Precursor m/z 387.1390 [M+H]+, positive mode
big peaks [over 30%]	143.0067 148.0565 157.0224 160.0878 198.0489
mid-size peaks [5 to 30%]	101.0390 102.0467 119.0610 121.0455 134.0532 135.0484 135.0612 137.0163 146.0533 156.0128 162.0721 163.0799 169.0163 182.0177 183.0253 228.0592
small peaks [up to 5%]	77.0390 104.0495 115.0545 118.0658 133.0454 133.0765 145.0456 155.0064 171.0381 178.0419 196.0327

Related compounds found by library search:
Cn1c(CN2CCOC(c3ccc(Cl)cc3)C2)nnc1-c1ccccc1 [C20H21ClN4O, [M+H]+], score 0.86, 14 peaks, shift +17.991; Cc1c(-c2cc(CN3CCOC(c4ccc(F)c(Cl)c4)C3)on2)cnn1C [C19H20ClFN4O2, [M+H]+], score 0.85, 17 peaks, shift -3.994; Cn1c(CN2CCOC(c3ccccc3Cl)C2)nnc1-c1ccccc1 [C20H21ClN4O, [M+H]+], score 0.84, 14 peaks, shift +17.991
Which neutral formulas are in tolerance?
C20H20ClFN4O (+2.0 ppm), C11H21F6N4O2P (+2.8 ppm), C22H20F2O4 (-3.2 ppm); 140 CHNOPSFCl formulas within 10 ppm
Which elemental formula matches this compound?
C20H20ClFN4O
Peak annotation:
198.0489 C10H10ClFN+; 148.0565 C9H7FN+; 143.0067 C7H5ClF+
Structural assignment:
Cn1c(CN2CCOC(c3ccc(F)c(Cl)c3)C2)nnc1-c1ccccc1
Which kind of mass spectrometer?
Bruker timsTOF Pro 2
Which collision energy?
60 eV
Collision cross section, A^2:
189.8
